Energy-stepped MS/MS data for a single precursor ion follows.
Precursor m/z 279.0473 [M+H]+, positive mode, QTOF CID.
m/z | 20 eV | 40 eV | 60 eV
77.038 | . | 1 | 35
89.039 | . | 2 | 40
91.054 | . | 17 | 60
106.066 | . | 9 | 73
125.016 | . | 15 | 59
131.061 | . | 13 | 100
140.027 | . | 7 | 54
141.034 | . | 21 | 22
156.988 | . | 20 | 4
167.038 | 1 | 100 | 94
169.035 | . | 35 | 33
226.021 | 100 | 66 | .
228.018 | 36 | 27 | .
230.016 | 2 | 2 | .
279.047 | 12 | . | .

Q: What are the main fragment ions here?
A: 226.021 C9H9ClN3S+; 125.016 C7H6Cl+; 91.054 C7H7+; 89.039 C7H5+; 77.038 C6H5+
Q: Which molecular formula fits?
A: C12H11ClN4S
Q: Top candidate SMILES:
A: Cc1ccc(-n2cnnc2SCCC#N)cc1Cl
Q: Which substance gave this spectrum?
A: 3-{[4-(3-chloro-4-methylphenyl)-4H-1,2,4-triazol-3-yl]sulfanyl}propanenitrile
